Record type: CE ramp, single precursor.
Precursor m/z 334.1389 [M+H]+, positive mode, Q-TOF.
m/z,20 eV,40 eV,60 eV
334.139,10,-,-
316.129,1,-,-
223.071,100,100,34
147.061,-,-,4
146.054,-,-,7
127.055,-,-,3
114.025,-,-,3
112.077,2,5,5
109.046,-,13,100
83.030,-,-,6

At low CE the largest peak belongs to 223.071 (C11H12FN2S+); by high CE, 109.046 (C7H6F+) is largest.
fragments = 223.071 C11H12FN2S+, 109.046 C7H6F+
formula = C17H20FN3OS
smiles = Cc1nc(NC(=O)C2CCC(N)C2)sc1Cc1ccccc1F
